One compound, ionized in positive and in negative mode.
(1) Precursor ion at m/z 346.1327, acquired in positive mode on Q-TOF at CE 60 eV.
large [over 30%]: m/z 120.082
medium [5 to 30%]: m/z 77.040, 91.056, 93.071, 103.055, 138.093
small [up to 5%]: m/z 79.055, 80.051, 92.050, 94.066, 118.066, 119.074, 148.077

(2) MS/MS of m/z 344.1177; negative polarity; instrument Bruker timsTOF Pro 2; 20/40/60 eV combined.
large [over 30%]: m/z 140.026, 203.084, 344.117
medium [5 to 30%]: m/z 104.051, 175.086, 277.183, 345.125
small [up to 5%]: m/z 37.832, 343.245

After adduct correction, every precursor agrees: 345.1254 from 346.1327 as [M+H]+; 345.1250 from 344.1177 as [M-H]-.
{"formula": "C18H20ClN3O2", "fragments": "from the [M-H]- precursor, 175.086 C10H11N2O-; 104.051 C7H6N-", "name": "N-(2-chloro-4-methylphenyl)-2-{[5-(propan-2-yl)pyridin-2-yl]formamido}acetamide", "smiles": "Cc1ccc(NC(=O)CNC(=O)c2ccc(C(C)C)cn2)c(Cl)c1"}
